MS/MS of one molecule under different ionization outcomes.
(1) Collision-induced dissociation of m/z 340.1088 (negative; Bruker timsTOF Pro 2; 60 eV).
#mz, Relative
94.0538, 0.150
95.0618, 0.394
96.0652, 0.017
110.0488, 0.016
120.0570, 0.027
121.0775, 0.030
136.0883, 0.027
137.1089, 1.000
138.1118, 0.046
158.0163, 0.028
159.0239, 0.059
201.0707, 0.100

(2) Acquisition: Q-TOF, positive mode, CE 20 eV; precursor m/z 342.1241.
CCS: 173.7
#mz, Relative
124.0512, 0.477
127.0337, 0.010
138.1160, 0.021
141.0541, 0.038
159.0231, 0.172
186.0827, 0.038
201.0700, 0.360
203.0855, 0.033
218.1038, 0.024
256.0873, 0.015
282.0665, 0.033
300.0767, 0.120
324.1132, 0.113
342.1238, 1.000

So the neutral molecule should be 341.1161 from 340.1088 as [M-H]-, 341.1168 from 342.1241 as [M+H]+.
FORMULA: C13H19N5O4S
FRAGMENTS: from the [M-H]- precursor, 201.0707 C8H13N2O2S-, 137.1089 C8H13N2-, 121.0775 C7H9N2-, 95.0618 C5H7N2-, 94.0538 C5H6N2-
SMILES: Cc1nn(C(C)C)c(C)c1S(=O)(=O)Nc1cnn(C)c1C(=O)O
